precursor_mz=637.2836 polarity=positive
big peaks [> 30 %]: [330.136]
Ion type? [2M+Na]+
From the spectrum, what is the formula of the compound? C14H21N5OS
Which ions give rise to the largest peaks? 330.136 C14H21N5NaOS+
Count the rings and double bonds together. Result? 7
Which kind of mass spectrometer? Bruker timsTOF Pro 2
CE: 20 eV
CCS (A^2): 261.9
